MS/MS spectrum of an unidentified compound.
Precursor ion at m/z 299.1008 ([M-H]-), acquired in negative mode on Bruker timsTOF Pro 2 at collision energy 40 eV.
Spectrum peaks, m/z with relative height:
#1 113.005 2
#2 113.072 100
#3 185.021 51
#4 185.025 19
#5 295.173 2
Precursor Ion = C14H14F3N2O2-
Fragments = 113.072 C5H9N2O-
Formula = C14H15F3N2O2
Smiles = NC(=O)C1CCN(C(=O)Cc2cccc(C(F)(F)F)c2)C1
